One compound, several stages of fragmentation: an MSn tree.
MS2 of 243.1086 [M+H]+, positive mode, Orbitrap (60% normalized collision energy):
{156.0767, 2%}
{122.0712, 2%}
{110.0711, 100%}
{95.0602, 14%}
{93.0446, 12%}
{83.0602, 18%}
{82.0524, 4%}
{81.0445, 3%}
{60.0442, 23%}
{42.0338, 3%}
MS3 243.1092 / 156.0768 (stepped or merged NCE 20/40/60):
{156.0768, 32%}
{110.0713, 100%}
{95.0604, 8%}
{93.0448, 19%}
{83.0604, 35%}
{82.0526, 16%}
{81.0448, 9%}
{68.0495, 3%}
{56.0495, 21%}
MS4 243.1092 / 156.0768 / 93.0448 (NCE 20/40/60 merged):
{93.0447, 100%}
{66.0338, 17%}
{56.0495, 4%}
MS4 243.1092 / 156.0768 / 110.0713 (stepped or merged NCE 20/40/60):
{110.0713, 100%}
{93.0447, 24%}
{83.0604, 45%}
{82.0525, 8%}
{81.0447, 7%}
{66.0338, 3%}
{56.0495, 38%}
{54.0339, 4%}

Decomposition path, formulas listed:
C9H15N4O4+, minus C3H5NO2 gives C6H10N3O2+, minus CH5NO2 gives C5H5N2+
C9H15N4O4+, minus C3H5NO2 gives C6H10N3O2+, minus CH2O2 gives C5H8N3+
Which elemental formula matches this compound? C9H14N4O4. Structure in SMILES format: NC(CO)C(=O)NC(Cc1cnc[nH]1)C(=O)O. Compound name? Ser-His.
